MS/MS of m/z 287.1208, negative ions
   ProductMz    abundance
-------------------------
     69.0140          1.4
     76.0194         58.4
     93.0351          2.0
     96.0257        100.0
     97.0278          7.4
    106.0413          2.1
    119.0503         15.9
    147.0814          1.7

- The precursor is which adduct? [M-H]-
- Uncharged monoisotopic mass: 288.1274
- Candidate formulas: C16H17FN2O2 (+2.3 ppm), C13H21ClF4 (+4.5 ppm), C16H20N2OS (-5.4 ppm), C11H17F5N2O (+6.8 ppm); 26 CHNOPSFCl formulas within 10 ppm
- Which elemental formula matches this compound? C16H17FN2O2
- Structural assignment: CC(CCc1ccc(O)cc1)NC(=O)c1cncc(F)c1
- Instrument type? Bruker timsTOF Pro 2
- Which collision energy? 60 eV
- CCS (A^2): 165.2
